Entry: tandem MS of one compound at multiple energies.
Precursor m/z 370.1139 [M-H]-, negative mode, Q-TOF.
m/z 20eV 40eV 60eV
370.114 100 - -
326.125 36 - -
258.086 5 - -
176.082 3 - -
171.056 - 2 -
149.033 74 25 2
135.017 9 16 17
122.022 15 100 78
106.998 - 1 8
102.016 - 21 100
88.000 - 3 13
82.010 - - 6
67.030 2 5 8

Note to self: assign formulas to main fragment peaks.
326.125 C14H15F3N5O-; 149.033 C5H4F3N2-; 135.017 C4H2F3N2-
Which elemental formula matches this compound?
C15H16F3N5O3
Name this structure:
1-{1-[1-methyl-4-(trifluoromethyl)-1H-pyrazole-5-carbonyl]piperidin-4-yl}-1H-pyrazole-4-carboxylic acid
Canonical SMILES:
Cn1ncc(C(F)(F)F)c1C(=O)N1CCC(n2cc(C(=O)O)cn2)CC1
